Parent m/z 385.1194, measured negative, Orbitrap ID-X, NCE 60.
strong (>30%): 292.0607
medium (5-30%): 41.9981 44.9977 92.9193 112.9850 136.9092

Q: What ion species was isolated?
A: [M-H]-
Q: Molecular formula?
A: C23H18N2O4
Q: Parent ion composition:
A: C23H17N2O4-
Q: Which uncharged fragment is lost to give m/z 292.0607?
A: C6H7N
Q: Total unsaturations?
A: 16
Q: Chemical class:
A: Organooxygen compounds
Q: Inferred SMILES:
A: c12cc(NC(=O)c3ccncc3)ccc1c(C)c(C(=O)c1ccc(OC)cc1)o2
